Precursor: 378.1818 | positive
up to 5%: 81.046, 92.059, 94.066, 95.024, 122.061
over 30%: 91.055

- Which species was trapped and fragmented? [M+H]+
- Best-fit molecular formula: C22H23N3O3
- Proposed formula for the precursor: C22H24N3O3+
- What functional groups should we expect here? amide, phenol, benzene ring, pyrazole
- Translate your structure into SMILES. Cc1ccc(NC(=O)C2CCOC2c2cnn(Cc3ccccc3)c2)c(O)c1
- MS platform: Bruker timsTOF Pro 2
- CE: 60 eV
- CCS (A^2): 201.7
